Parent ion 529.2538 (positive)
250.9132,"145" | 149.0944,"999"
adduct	[2M+Na]+
formula	C13H19NO4
rdbe	5
smiles	COCC1CC(OC)CN1C(=O)c1occc1C
instrument	Bruker timsTOF Pro 2
collision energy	40 eV
ccs	220.5
